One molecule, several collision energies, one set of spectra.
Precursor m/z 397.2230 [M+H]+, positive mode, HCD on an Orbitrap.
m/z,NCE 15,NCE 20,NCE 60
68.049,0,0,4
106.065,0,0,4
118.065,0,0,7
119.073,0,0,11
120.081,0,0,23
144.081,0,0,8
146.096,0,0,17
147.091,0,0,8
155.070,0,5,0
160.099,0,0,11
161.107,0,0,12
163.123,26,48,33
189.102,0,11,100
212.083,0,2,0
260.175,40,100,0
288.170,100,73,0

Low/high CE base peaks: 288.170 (C16H22N3O2+) / 189.102 (C11H13N2O+).
Peak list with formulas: 288.170 C16H22N3O2+; 260.175 C15H22N3O+; 189.102 C11H13N2O+; 163.123 C10H15N2+; 161.107 C10H13N2+; 160.099 C10H12N2+; 146.096 C10H12N+; 120.081 C8H10N+
Deduce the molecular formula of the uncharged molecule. C22H28N4O3
Structure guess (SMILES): CC(C)C(NC(=O)N1CCN(c2ccccc2)CC1)C(=O)Nc1ccc(O)cc1
